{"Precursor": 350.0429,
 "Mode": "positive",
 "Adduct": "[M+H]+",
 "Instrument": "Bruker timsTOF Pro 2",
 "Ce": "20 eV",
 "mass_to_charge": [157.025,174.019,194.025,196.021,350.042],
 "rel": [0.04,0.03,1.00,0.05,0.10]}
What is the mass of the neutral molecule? 349.0344
Possible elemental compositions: C8H14Cl2FN5O5 (+0.1 ppm), C12H10F3N3O4S (+3.5 ppm), C9H15Cl2F2N5OS (+4.0 ppm), C10H17Cl2NO8 (+7.2 ppm), C10H10ClF2N7OS (+9.2 ppm); 119 CHNOPSFCl formulas within 10 ppm
Neutral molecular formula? C12H10F3N3O4S
Formula, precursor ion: C12H11F3N3O4S+
Notes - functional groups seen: amide, nitro, furan, thiazole, trifluoromethyl
Predicted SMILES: CCC(NC(=O)c1ccc([N+](=O)[O-])o1)c1nc(C(F)(F)F)cs1
